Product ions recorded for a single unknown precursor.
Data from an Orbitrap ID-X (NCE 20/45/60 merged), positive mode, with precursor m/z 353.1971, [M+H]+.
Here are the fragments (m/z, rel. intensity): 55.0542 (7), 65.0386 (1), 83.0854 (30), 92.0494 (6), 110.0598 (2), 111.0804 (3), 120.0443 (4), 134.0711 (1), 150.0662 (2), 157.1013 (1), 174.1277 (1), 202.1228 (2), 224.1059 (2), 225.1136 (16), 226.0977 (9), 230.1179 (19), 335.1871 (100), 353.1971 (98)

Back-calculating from [M+H]+, 353.1971 - 1.0073 yields a neutral mass of 352.1898 Da.
At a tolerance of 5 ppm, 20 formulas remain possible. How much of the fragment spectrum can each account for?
C20H24N4O2 -0.3 ppm, 100%
C11H26FN8O2P -0.6 ppm, 96%
C10H22F2N10O2 +0.8 ppm, 96%
C12H28N6O4S +1.6 ppm, 92%
Scoring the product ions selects C20H24N4O2 (mass error -0.3 ppm, RDBE 11).
So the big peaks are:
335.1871 C20H23N4O+, loss of water (H2O)
230.1179 C14H16NO2+, loss of C6H9N3
226.0977 C13H12N3O+, loss of C7H13NO
225.1136 C13H13N4+, loss of C7H12O2
120.0443 C7H6NO+, loss of C13H19N3O
92.0494 C6H6N+, loss of C14H19N3O2
83.0854 C6H11+, loss of C14H14N4O2
55.0542 C4H7+, loss of C16H18N4O2
Substructures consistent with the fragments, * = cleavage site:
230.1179 *C(=O)c1cccc(NC(=O)C2CCCCC2)c1
226.0977 *c1cccc(C(=O)Nc2cc3n(n2)CCC3)c1
92.0494 *Nc1cccc(*)c1
83.0854 *C1CCCCC1
The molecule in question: 3-cyclohexaneamido-N-{4H,5H,6H-pyrrolo[1,2-b]pyrazol-2-yl}benzamide (C20H24N4O2), SMILES O=C(Nc1cc2n(n1)CCC2)c1cccc(NC(=O)C2CCCCC2)c1.
